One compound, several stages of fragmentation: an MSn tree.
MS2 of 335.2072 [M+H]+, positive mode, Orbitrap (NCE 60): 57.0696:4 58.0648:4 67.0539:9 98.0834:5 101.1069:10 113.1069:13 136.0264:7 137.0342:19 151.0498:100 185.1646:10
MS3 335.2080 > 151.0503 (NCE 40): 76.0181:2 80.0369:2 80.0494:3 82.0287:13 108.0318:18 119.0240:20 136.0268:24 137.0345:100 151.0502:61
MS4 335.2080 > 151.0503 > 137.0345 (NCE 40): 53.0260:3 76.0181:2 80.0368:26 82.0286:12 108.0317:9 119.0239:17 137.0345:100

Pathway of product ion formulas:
C17H27N4O3+ -(C10H20N2O)-> C7H7N2O2+ -(CH2)-> C6H5N2O2+
Formula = C17H26N4O3
Smiles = COc1cc(NC(=O)N2CCN(C3CCOCC3)CC2C)ccn1
